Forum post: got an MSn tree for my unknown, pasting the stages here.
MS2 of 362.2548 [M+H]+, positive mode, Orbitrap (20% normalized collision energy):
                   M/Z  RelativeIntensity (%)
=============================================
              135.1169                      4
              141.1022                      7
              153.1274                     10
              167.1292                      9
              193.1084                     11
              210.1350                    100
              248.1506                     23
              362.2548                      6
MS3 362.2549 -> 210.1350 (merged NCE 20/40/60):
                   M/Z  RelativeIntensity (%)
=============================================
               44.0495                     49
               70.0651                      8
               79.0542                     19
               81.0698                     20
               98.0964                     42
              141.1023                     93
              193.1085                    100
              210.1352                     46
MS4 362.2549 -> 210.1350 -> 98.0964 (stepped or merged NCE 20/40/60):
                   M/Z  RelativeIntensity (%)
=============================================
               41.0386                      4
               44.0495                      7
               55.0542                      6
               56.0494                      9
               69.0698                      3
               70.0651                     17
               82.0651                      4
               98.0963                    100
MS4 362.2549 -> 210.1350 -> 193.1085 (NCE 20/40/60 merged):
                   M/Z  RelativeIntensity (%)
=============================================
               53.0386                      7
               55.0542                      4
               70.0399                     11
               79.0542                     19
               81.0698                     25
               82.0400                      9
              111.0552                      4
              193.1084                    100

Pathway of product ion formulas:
C19H32N5O2+ -(C10H16O)-> C9H16N5O+ -(C3H4N4O)-> C6H12N+
C19H32N5O2+ -(C10H16O)-> C9H16N5O+ -(H3N)-> C9H13N4O+
1. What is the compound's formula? C19H31N5O2
2. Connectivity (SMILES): O=C(NC1CCOC2(CCCCC2)C1)N1CCCC(Cn2ccnn2)C1
